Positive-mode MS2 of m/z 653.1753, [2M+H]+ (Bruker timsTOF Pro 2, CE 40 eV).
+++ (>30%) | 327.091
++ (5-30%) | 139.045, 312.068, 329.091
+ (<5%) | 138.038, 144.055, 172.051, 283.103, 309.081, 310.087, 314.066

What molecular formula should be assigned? C16H14N4O2S. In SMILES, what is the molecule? c1(-n2cccn2)ccnc(C(=O)Nc2ccc(S(C)=O)cc2)c1.
